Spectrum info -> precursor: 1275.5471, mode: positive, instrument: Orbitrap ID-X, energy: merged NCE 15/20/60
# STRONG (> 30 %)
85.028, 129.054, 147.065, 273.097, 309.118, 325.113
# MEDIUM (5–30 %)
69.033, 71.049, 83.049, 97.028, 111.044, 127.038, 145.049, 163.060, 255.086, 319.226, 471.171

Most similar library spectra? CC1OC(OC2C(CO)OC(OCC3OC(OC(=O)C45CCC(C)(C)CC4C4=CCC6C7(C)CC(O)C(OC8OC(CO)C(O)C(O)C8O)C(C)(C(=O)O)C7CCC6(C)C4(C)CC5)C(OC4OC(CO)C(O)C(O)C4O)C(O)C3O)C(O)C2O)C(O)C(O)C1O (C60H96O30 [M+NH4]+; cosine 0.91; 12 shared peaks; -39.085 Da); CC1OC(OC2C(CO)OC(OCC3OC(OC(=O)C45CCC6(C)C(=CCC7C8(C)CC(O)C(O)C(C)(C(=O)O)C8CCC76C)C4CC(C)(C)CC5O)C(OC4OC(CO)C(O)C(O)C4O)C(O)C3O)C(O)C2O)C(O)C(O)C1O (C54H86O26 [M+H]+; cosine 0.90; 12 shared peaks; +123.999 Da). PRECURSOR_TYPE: [M+H]+. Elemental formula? C56H90O32. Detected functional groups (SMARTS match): ester, alcohol, glycoside. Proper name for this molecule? Rebaudioside n. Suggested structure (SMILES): C=C1CC23CCC4C(C)(C(=O)OC5OC(CO)C(O)C(OC6OC(CO)C(O)C(O)C6O)C5OC5OC(C)C(O)C(O)C5O)CCCC4(C)C2CCC1(OC1OC(CO)C(O)C(OC2OC(CO)C(O)C(O)C2O)C1OC1OC(CO)C(O)C(O)C1O)C3.
